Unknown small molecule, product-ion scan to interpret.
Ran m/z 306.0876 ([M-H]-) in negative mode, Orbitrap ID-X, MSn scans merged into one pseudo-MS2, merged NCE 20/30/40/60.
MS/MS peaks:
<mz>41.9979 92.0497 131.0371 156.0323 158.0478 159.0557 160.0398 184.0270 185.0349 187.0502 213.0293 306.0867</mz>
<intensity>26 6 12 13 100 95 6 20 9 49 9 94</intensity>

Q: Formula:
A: C17H13N3O3
Q: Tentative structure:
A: c1c(C(=O)Nc2ccccc2)c(N)nc2cc3c(cc12)OCO3
